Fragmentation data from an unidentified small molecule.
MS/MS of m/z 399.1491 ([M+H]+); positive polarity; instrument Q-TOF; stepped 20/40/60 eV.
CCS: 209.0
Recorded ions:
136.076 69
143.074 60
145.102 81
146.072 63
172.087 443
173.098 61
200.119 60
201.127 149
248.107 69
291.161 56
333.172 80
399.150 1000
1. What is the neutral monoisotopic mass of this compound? 398.1413
2. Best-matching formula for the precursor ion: C20H23N4O3S+
3. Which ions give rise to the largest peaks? 200.119 C12H14N3+; 172.087 C10H10N3+; 136.076 C8H10NO+
4. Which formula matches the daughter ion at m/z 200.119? C12H14N3+
5. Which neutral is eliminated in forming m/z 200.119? C8H9NO3S
6. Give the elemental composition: C20H22N4O3S
7. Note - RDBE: 12
8. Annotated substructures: amide; aniline nitrogen; sulfonamide; benzene ring; pyrazole
9. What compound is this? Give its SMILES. CCCc1ccc(-c2cc(NS(=O)(=O)c3ccc(NC(C)=O)cc3)[nH]n2)cc1
